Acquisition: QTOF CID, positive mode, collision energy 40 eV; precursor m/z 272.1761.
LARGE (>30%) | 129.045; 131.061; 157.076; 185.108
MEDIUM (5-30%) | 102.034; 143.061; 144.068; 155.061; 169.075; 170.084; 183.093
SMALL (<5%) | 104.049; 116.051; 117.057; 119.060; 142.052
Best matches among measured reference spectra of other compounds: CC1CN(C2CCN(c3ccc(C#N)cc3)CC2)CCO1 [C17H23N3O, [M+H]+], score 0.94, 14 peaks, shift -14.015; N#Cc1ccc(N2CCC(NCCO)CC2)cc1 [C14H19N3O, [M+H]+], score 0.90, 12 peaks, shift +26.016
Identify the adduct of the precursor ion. [M+H]+
Monoisotopic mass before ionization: 271.1685
MolecularFormula: C16H21N3O
Which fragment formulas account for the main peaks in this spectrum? 185.108 C12H13N2+; 170.084 C11H10N2+; 157.076 C10H9N2+; 155.061 C10H7N2+; 143.061 C9H7N2+; 131.061 C8H7N2+; 129.045 C8H5N2+; 102.034 C7H4N+
Annotation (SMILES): c1cc(N2CCC(NC3CC(O)C3)CC2)ccc1C#N
Q: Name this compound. 4-(4-{[(1s,3s)-3-hydroxycyclobutyl]amino}piperidin-1-yl)benzonitrile
